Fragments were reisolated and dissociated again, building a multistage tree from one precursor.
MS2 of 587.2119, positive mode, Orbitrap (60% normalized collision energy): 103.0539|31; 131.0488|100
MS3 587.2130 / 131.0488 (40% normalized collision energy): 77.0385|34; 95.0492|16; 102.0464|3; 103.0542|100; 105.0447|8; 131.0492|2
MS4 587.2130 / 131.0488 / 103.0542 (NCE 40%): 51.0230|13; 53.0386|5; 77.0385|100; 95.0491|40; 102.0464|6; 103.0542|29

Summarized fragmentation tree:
C30H35O12+, minus C21H28O11 gives C9H7O+, minus CO gives C8H7+
Q: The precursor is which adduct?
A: [M+H]+
Q: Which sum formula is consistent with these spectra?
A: C30H34O12
Q: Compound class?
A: Phenylpropanoids and polyketides > Cinnamic acids and derivatives > Cinnamic acid esters
Q: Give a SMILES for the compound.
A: CC1OC(OCC2OC(OC(=O)C=Cc3ccccc3)C(O)C(O)C2O)C(OC(=O)C=Cc2ccccc2)C(O)C1O
